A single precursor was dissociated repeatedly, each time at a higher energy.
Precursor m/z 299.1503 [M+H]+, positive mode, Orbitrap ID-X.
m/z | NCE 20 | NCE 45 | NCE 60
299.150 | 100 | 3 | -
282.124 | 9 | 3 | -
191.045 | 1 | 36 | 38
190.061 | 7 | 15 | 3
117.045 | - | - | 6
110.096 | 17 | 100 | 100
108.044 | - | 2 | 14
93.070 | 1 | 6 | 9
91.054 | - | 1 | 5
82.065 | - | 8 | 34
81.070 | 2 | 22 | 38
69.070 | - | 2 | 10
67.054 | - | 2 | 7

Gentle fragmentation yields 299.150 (C16H19N4O2+) as the main ion, while stronger fragmentation makes 110.096 (C7H12N+) the main ion.
- Which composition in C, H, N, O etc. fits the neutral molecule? C16H18N4O2
- Output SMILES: C12(NC(=O)c3coc(-c4ccccn4)n3)CCCC1NCC2
